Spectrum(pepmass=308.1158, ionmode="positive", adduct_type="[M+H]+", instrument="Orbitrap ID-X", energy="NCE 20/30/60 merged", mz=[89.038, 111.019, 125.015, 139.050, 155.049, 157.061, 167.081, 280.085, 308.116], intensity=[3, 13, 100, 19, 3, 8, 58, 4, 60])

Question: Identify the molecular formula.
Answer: C15H18ClN3O2
Question: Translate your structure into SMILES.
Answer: CCOc1nn(CC)cc1C(=O)NCc1ccc(Cl)cc1
